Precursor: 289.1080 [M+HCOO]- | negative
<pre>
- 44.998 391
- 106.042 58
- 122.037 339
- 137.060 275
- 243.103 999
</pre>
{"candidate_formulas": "C13H18F2S (+0.3 ppm), C15H16O3 (-0.6 ppm), C10H17ClN4O (+2.9 ppm), C8H16N6OS (-3.4 ppm), C10H19F3OS (-4.4 ppm); 9 CHNOPSFCl formulas within 5 ppm", "formula": "C15H16O3", "smiles": "COc1cc(O)cc(CCc2ccccc2O)c1", "name": "Batatasin IV", "reported_from": "Dioscorea alata, Dioscorea rotundata and 3 more", "instrument": "Orbitrap ID-X", "collision_energy": "stepped or merged NCE 15/20/60"}
